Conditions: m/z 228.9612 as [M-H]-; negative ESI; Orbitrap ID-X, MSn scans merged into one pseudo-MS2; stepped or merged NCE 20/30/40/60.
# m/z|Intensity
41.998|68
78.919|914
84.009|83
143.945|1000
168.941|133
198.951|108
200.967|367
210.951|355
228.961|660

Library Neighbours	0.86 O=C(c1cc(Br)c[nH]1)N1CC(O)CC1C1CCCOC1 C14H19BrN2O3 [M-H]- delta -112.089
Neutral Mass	229.9691
Formula	C7H7BrN2O2
Fragments	210.951 C7H4BrN2O-, 200.967 C6H6BrN2O-, 168.941 C5H2BrN2-, 143.945 C4H3BrN-, 78.919 Br-
Diagnostic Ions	78.919 = bromide, 41.998 = cyanate
Class	Organic acids and derivatives / Carboxylic acids and derivatives
Groups	lactam; alcohol; aryl bromide
Smiles	O=C1NCC(O)n2cc(Br)cc21
Name	Mukanadin C
